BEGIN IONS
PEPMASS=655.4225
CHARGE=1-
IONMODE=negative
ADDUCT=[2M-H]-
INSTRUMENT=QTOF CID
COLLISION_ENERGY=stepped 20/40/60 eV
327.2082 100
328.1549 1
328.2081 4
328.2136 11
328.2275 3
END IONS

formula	C20H28N2O2
